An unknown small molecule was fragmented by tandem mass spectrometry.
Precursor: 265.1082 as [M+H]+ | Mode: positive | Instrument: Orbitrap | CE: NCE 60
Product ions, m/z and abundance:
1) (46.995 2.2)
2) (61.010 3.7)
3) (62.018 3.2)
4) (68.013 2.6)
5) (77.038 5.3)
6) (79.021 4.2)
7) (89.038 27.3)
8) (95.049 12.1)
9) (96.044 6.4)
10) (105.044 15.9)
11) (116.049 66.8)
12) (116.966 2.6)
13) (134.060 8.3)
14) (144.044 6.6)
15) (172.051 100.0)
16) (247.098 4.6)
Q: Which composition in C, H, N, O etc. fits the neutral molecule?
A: C15H12N4O
Q: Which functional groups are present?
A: amide; benzene ring; pyridine; pyrazole
Q: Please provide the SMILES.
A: O=C(Nc1ccccc1)c1cn[nH]c1-c1ccccn1
